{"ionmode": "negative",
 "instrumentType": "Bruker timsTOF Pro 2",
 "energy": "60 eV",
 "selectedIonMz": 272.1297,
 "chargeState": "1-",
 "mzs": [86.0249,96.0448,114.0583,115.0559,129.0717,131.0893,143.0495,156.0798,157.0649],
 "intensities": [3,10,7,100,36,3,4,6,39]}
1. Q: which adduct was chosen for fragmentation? [M-H]-
2. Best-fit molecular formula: C16H19NO3
3. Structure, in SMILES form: Cc1ccccc1C1CC1C(=O)NC1(C(=O)O)CCC1
